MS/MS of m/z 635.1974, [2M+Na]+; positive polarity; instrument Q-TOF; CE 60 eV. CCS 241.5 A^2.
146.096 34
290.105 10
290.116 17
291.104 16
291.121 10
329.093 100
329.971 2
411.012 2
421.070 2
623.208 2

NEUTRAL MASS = 306.1038
FORMULA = C15H18N2O3S
GROUPS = amide; methoxy; benzene ring; thiazole
SMILES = n1c(C(C)NC(=O)c2c(OC)cccc2OC)csc1C
